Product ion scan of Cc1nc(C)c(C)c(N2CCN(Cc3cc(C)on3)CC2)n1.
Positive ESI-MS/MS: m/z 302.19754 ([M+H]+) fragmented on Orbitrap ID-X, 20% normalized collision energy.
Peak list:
W [<5%]: [138.10242]
M [5-30%]: [164.11815; 219.16048]
S [>30%]: [302.19739]
